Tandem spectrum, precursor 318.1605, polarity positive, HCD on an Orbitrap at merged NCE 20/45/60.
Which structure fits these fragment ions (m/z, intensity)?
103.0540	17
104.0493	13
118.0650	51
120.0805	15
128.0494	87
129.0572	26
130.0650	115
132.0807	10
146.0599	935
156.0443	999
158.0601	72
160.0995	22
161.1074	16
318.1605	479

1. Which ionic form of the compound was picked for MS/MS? [M+H]+
2. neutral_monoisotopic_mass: 317.1528
3. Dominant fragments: 158.0601 C10H8NO+, 156.0443 C10H6NO+, 146.0599 C9H8NO+, 130.0650 C9H8N+, 128.0494 C9H6N+
4. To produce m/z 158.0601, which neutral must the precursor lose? C10H12N2
5. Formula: C20H19N3O
6. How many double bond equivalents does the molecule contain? 13
7. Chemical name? (isoquinolin-4-yl)(4-phenylpiperazin-1-yl)methanone
8. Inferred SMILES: O=C(c1cncc2ccccc12)N1CCN(c2ccccc2)CC1
